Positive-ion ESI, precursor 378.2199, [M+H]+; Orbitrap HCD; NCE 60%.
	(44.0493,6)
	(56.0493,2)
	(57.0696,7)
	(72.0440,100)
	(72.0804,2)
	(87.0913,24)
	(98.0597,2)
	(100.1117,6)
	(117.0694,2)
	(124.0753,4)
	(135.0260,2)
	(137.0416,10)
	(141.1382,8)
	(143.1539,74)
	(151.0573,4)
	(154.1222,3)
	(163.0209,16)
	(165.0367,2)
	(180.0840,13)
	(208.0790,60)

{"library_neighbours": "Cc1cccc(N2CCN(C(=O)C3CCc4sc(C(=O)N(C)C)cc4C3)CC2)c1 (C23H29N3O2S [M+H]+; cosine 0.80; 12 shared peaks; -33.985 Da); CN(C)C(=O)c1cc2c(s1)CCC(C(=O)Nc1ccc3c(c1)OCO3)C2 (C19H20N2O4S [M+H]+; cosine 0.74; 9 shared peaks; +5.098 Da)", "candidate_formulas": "C13H28FN9OS (+1.2 ppm), C20H31N3O2S (-2.8 ppm), C17H33Cl2N5 (+3.5 ppm), C17H32ClF4NO (+4.7 ppm); 24 CHNOPSFCl formulas within 5 ppm", "formula": "C20H31N3O2S", "fragments": "208.0790 C11H14NOS+, 143.1539 C8H19N2+, 72.0440 C3H6NO+", "smiles": "CC(C)CN1CCN(C(=O)C2CCc3sc(C(=O)N(C)C)cc3C2)CC1", "name": "N,N-DIMETHYL-5-[4-(2-METHYLPROPYL)PIPERAZINE-1-CARBONYL]-4,5,6,7-TETRAHYDRO-1-BENZOTHIOPHENE-2-CARBOXAMIDE"}
